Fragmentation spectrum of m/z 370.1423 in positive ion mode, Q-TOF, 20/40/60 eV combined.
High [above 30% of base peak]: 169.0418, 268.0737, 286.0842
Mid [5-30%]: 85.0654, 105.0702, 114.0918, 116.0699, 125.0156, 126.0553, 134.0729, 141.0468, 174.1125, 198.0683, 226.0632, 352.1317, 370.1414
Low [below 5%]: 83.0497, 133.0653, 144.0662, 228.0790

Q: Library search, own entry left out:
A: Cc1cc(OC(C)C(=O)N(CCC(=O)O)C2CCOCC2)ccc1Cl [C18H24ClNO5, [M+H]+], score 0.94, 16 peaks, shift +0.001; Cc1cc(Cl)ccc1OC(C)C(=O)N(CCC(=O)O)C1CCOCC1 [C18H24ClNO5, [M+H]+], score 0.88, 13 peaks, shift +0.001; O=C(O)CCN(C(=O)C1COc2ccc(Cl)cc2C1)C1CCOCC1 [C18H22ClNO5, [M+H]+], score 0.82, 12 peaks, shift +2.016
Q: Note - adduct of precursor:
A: [M+H]+
Q: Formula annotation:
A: C18H24ClNO5
Q: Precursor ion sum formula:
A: C18H25ClNO5+
Q: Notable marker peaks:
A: 125.0156 = chlorobenzyl
Q: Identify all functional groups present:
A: carboxylic acid, amide, benzene ring, aryl chloride
Q: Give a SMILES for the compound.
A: Cc1ccc(Cl)c(OC(C)C(=O)N(CCC(=O)O)C2CCOCC2)c1
